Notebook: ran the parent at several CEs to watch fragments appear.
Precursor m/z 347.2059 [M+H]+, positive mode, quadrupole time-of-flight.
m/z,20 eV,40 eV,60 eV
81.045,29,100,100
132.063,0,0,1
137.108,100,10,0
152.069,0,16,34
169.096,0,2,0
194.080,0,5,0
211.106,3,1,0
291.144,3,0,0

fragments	152.069 C6H9F3N+; 81.045 C4H5N2+
formula	C16H25F3N4O
smiles	CC(=O)N1CC(NCc2cnn(C(C)(C)C)c2)CCC1C(F)(F)F
